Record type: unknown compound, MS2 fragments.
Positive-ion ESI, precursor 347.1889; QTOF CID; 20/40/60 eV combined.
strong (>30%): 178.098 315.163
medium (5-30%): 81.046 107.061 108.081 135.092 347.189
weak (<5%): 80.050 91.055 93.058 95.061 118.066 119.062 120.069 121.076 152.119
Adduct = [M+H]+
Neutral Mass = 346.1805
Precursor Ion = C18H24FN4O2+
Fragments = 315.163 C17H20FN4O+; 120.069 C7H8N2+; 107.061 C6H7N2+
Neutral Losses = CH4O (methanol) to 315.163
Formula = C18H23FN4O2
Rdbe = 9
Groups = methoxy; urea; benzene ring; piperidine; imidazole; aryl fluoride
Smiles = N1(C(=O)NCC(OC)c2ccc(F)cc2)CCC(c2c[nH]cn2)CC1
